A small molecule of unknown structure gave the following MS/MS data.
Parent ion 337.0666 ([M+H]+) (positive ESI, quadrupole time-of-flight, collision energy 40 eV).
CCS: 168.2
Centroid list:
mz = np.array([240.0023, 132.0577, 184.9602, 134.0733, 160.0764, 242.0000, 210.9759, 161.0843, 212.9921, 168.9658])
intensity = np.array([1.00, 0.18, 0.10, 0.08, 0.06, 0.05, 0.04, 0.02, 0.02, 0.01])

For [M+H]+ the neutral molecule weighs 337.0666 - 1.0073 = 336.0593.
The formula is C14H17BrN4O (+2.2 ppm, RDBE 8).
Interpreting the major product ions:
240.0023 C10H11BrNO+, loss of C4H7N3
210.9759 C9H8BrO+, loss of C5H10N4
184.9602 C7H6BrO+, loss of C7H12N4
160.0764 C10H10NO+, loss of C4H8BrN3
134.0733 C7H8N3+, loss of C7H10BrNO
Product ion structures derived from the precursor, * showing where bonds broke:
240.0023 *CN1CCOc2ccc(Br)cc2C1
210.9759 *CCOc1ccc(Br)cc1C*
160.0764 *CN1CCOc2ccc(*)cc2C1
Hit: 7-bromo-4-[(1-ethyl-1H-1,2,4-triazol-5-yl)methyl]-2,3,4,5-tetrahydro-1,4-benzoxazepine, C14H17BrN4O, CCn1ncnc1CN1CCOc2ccc(Br)cc2C1
